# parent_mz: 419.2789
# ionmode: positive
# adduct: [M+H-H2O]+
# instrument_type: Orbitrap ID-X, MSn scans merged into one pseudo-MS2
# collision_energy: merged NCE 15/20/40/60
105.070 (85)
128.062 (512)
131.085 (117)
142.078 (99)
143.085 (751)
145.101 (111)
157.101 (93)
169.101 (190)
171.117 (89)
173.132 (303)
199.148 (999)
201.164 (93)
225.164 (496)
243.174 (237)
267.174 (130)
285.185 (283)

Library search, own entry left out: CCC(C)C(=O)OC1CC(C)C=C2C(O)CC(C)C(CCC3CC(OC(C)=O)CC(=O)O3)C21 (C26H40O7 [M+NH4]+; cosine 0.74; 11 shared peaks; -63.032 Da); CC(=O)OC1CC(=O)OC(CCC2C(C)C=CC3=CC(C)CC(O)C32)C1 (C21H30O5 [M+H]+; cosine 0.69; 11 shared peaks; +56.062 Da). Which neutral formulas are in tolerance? C25H40O6 (-0.7 ppm), C19H41N4O5P (+1.7 ppm), C18H38ClFN8O (-4.4 ppm); 24 CHNOPSFCl formulas within 5 ppm. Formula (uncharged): C25H40O6. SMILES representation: C1=CC2=CC(C)CC(OC(=O)C(C)(C)CC)C2C(CCC(O)CC(O)CC(=O)O)C1C. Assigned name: Simvastatin acid.
